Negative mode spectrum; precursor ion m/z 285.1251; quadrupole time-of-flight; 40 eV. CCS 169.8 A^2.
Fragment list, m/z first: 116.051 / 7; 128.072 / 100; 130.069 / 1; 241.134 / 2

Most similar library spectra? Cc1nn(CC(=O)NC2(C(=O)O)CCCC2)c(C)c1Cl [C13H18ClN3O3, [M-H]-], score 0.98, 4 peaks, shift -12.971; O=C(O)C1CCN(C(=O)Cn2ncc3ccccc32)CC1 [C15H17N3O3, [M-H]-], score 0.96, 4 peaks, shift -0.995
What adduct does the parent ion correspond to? [M-H]-
Give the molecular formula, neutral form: C16H18N2O3
Structure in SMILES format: O=C(O)C1CCCN(C(=O)Cn2ccc3ccccc32)C1
